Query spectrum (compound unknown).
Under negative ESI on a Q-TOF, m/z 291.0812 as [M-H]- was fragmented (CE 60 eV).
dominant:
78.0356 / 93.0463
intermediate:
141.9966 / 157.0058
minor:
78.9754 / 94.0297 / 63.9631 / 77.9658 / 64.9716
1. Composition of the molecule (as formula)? C14H16N2O3S
2. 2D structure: O=S(=O)(NC(CO)Cc1ccccc1)c1cccnc1
